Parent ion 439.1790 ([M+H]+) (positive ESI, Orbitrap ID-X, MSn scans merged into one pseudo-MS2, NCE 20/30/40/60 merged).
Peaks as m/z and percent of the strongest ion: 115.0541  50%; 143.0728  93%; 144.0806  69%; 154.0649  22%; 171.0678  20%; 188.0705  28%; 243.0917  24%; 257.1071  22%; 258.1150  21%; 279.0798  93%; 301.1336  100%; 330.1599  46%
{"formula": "C23H26N4O3S", "name": "5-(DIMETHYLSULFAMOYL)-1-ETHYL-N-[2-(1H-INDOL-3-YL)ETHYL]-1H-INDOLE-2-CARBOXAMIDE", "smiles": "CCn1c(C(=O)NCCc2c[nH]c3ccccc23)cc2cc(S(=O)(=O)N(C)C)ccc21"}
